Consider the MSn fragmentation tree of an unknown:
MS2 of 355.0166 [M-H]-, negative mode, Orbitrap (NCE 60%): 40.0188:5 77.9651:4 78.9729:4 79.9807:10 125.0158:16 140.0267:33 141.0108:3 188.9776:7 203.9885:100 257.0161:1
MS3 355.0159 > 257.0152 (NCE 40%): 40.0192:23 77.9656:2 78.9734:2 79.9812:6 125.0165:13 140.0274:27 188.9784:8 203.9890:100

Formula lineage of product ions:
C14H12ClN2O5S- -(C4H2O3)-> C10H10ClN2O2S-
Q: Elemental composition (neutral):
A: C14H13ClN2O5S
Q: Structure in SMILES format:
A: c1(Cl)ccc(S(=O)(=O)N2CCc3onc(C(=O)O)c3C2)c(C)c1
